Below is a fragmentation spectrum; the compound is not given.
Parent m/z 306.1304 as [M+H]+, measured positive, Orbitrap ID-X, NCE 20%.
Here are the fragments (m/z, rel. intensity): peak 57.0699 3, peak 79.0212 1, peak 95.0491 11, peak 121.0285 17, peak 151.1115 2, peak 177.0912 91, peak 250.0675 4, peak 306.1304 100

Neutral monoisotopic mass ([M+H]+): 306.1304 - 1.0073 = 305.1231 Da
Elemental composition C17H17F2NO2 (+1.3 ppm, RDBE 9), picked from 17 formulas within 5 ppm.
Fragment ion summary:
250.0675 C13H10F2NO2+, loss of butene (C4H8)
177.0912 C11H13O2+, loss of C6H5F2N
121.0285 C7H5O2+, loss of C10H13F2N
95.0491 C6H7O+, loss of C11H11F2NO
Portions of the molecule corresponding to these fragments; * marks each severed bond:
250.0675 *Oc1ccc(C(=O)Nc2ccc(F)cc2F)cc1
177.0912 *C(=O)c1ccc(OCCCC)cc1
121.0285 *Oc1ccc(C(*)=O)cc1
95.0491 *Oc1ccc(*)cc1
Likely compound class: Anilides
Compound: CCCCOc1ccc(C(=O)Nc2ccc(F)cc2F)cc1; Formula: C17H17F2NO2
